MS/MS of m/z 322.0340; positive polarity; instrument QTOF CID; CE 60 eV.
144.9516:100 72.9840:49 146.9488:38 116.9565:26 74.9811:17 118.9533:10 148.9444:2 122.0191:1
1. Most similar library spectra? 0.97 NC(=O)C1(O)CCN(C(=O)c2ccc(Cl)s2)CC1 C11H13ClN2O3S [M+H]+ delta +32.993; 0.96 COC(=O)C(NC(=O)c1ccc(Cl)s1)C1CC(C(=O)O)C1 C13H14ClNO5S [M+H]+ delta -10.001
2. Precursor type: [M+H]+
3. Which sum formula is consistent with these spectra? C12H16ClNO3S2
4. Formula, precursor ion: C12H17ClNO3S2+
5. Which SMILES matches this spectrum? CC(CS(C)(=O)=O)N(C(=O)c1ccc(Cl)s1)C1CC1
